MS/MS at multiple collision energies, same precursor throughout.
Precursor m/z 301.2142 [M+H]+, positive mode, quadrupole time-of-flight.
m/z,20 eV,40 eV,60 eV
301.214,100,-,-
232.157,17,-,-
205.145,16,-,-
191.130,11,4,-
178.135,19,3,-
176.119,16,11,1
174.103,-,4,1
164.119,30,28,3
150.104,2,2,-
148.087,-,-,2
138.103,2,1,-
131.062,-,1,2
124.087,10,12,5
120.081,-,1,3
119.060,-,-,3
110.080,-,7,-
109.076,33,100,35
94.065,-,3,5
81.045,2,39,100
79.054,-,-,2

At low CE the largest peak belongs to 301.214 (C16H25N6+); by high CE, 81.045 (C4H5N2+) is largest.
Peak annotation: 205.145 C11H17N4+; 191.130 C10H15N4+; 178.135 C10H16N3+; 176.119 C10H14N3+; 164.119 C9H14N3+; 124.087 C6H10N3+; 109.076 C6H9N2+; 81.045 C4H5N2+
Chemical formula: C16H24N6
Write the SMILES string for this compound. CN(C)c1ccc(C2CCCN2Cc2ccnn2CC)nn1
